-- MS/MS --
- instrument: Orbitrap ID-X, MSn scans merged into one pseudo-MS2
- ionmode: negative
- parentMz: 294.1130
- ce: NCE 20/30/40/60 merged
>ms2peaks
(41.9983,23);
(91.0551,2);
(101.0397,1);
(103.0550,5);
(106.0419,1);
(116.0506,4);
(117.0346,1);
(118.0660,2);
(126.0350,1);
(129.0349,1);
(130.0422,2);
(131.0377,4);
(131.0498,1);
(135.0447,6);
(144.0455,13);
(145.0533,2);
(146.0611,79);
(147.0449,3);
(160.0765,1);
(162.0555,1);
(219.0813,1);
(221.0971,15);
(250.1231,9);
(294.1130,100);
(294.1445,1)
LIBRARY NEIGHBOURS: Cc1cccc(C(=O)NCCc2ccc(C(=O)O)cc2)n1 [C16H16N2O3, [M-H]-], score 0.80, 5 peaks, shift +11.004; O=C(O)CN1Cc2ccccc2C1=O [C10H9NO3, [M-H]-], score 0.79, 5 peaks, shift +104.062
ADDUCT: [M-H]-
FORMULA: C18H17NO3
FRAGMENTS: 221.0971 C16H13O-, 146.0611 C9H8NO-, 41.9983 CNO-
DIAGNOSTIC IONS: 41.9983 = cyanate
GROUPS: carboxylic acid, amide, benzene ring
SMILES: C(=O)(NCCc1ccc(C(=O)O)cc1)C1Cc2ccccc21
